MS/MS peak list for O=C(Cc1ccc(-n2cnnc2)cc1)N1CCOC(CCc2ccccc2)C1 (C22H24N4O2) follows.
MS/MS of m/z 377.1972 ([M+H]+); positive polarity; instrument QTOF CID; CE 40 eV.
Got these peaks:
131.0862:44
158.0719:48
159.0796:313
186.0668:540
192.1390:59
377.1979:999
CCS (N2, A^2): 191.2
